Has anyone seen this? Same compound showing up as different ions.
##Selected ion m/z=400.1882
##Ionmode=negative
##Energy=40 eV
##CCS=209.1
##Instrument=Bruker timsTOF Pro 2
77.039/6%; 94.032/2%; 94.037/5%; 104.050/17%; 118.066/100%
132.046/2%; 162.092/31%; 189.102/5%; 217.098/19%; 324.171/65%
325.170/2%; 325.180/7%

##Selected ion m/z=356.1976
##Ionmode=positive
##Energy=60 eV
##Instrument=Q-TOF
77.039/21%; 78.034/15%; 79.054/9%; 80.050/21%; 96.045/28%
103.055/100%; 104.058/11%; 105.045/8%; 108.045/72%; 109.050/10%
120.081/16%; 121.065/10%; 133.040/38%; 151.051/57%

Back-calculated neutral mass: 355.1900 from 400.1882 as [M+HCOO]-, 355.1903 from 356.1976 as [M+H]+.
- Elemental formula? C20H25N3O3
- Assigned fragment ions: from the [M+H]+ precursor, 151.051 C7H7N2O2+; 133.040 C7H5N2O+; 108.045 C6H6NO+; 103.055 C8H7+; 96.045 C5H6NO+
- Putative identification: 3-{[6-(cyclopentyloxy)pyridin-3-yl]methyl}-1-(2-hydroxy-1-phenylethyl)urea
- Connectivity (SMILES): O=C(NCc1ccc(OC2CCCC2)nc1)NC(CO)c1ccccc1
